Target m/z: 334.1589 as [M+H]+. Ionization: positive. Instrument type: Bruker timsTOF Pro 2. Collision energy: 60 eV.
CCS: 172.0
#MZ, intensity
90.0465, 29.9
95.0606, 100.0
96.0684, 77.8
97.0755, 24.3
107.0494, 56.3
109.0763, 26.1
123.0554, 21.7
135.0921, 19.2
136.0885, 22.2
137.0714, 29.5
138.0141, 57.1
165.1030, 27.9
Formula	C17H23N3O2S
Smiles	Cn1ccnc1C1OCCCC1NCc1ccc(S(C)=O)cc1
